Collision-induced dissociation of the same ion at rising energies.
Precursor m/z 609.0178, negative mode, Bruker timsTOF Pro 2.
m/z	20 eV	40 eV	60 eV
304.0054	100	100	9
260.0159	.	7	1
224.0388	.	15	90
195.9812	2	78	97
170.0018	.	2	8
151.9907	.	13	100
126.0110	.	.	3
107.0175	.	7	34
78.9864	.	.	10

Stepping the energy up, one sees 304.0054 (C11H11ClNO5S-) lose its lead to 151.9907 (C7H3ClNO-).
By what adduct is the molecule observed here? [2M-H]-. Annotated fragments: 304.0054 C11H11ClNO5S-; 224.0388 C10H10NO3S-; 195.9812 C8H3ClNO3-; 151.9907 C7H3ClNO-; 107.0175 C3H7O2S-. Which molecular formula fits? C11H12ClNO5S. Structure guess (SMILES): CC(C(=O)Nc1cc(Cl)cc(C(=O)O)c1)S(C)(=O)=O.
